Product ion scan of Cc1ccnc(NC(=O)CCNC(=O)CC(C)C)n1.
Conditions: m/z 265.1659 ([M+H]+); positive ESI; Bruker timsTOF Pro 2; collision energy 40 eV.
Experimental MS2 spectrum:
{"mz": [110.0721, 122.0719, 164.0827, 93.0453, 85.0652, 146.0720, 111.0559, 102.0918],
 "i": [100, 25, 19, 9, 6, 5, 3, 2],
 "assignment": ["C5H8N3+", "C6H8N3+", "C8H10N3O+", "C5H5N2+", "C5H9O+", "C8H8N3+", "C5H7N2O+", "C5H12NO+"]}
